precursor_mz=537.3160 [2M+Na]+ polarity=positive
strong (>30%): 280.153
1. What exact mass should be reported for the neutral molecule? 257.1627
2. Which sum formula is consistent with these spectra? C13H23NO4
3. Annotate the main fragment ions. 280.153 C13H23NNaO4+
4. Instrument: Bruker timsTOF Pro 2
5. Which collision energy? 20 eV
6. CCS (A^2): 237.4
